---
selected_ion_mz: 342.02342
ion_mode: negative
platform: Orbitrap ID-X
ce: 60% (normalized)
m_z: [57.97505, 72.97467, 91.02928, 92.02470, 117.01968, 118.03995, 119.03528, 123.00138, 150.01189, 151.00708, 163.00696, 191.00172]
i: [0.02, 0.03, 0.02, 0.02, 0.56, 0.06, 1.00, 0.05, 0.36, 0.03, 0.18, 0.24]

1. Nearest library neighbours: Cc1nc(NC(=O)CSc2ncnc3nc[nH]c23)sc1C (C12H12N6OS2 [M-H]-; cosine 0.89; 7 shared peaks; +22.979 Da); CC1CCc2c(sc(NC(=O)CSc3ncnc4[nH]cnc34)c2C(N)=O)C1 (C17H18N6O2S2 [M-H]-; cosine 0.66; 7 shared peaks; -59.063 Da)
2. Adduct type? [M-H]-
3. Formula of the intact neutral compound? C13H9N7OS2
4. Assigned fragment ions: 150.01189 C6H4N3S-, 119.03528 C5H3N4-, 117.01968 C5HN4-
5. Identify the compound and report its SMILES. O=C(CSc1ncnc2nc[nH]c12)Nc1cccc2nsnc12
